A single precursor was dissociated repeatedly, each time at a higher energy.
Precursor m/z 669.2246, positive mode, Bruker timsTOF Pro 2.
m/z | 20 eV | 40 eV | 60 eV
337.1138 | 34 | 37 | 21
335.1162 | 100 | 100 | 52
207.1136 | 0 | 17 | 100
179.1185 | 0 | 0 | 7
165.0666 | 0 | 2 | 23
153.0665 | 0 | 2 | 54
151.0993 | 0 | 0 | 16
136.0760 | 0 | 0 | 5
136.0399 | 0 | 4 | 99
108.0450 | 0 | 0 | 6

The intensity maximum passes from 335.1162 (C17H20ClN2O3+) at low energy to 207.1136 (C11H15N2O2+) at high energy.
How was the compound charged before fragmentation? [2M+H]+. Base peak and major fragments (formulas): 335.1162 C17H20ClN2O3+; 207.1136 C11H15N2O2+; 165.0666 C8H9N2O2+; 153.0665 C7H9N2O2+; 136.0399 C7H6NO2+. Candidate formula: C17H19ClN2O3. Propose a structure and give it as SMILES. CCC(CNC(=O)c1ccn(C)c(=O)c1)Oc1ccccc1Cl.
